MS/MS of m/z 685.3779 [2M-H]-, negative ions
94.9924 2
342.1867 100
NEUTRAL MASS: 343.1930
FORMULA: C16H29N3O3S
PRECURSOR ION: C32H57N6O6S2-
SMILES: C1(CNS(N)(=O)=O)CCCN(C(=O)C2CC2C2CCCCC2)C1
INSTRUMENT: Bruker timsTOF Pro 2
COLLISION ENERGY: 60 eV
CCS: 256.5
